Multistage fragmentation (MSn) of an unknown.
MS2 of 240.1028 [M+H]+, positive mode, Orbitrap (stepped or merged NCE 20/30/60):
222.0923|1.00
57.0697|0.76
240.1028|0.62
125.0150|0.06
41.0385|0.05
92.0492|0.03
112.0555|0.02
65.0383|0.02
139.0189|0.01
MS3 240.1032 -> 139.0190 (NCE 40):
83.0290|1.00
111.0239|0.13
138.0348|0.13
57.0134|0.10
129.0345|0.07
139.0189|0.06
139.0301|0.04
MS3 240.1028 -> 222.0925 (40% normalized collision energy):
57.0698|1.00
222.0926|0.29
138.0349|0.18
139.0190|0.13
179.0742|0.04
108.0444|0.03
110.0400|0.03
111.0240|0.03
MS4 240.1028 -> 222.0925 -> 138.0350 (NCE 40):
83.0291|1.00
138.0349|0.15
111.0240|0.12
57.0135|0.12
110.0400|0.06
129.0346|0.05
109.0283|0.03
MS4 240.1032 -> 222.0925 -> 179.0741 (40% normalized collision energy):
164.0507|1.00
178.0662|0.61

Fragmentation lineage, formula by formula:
C12H15FNO3+ -(C5H11NO)-> C7H4FO2+
C12H15FNO3+ -(H2O)-> C12H13FNO2+ -(C5H8O)-> C7H5FNO+
C12H15FNO3+ -(H2O)-> C12H13FNO2+ -(C2H3O)-> C10H10FNO+
formula: C12H14FNO3
smiles: CC(C)(C)C(=O)Nc1ccc(F)c(C(=O)O)c1
